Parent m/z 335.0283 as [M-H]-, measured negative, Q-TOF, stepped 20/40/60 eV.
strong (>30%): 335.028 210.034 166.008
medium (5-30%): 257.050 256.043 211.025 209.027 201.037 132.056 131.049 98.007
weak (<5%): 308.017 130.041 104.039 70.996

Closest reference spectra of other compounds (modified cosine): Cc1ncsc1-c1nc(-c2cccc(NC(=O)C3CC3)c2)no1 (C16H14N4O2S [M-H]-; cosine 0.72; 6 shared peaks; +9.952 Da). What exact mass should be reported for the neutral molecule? 336.0351. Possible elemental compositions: C13H12N4O3S2 (+1.5 ppm), C10H8ClF3N6O2 (+1.9 ppm), C10H19ClFO5PS (-2.3 ppm), C10H18Cl2O8 (-6.8 ppm), C10H22ClO4PS2 (-8.9 ppm); 124 CHNOPSFCl formulas within 10 ppm. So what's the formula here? C13H12N4O3S2. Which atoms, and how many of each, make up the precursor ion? C13H11N4O3S2-. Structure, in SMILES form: Cc1ncsc1-c1nc(-c2cccc(NS(C)(=O)=O)c2)no1.
